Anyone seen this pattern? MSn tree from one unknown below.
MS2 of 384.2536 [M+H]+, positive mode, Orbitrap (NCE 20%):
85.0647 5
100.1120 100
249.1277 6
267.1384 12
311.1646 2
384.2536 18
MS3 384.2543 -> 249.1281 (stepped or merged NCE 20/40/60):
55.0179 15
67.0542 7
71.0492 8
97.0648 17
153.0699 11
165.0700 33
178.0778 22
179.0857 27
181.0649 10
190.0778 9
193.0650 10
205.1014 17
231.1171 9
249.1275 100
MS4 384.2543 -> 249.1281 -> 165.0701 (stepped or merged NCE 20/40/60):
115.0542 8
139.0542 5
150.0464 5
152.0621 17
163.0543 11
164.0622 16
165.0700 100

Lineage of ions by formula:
C24H34NO3+ -(C6H17NO2)-> C18H17O+ -(C5H8O)-> C13H9+
Molecular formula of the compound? C24H33NO3. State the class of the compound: Benzenoids / Naphthalenes. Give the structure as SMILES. CCN(CC)CCOC(=O)C(Cc1cccc2ccccc12)CC1CCCO1. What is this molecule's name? nafronyl.
